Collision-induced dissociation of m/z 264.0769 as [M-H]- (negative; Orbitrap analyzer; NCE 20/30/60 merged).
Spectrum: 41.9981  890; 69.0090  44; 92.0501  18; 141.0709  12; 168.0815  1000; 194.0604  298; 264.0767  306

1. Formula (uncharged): C15H11N3O2
2. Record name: DHODH-IN-11
3. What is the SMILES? c1(-c2ccc(NC(=O)C(C#N)=NO)cc2)ccccc1
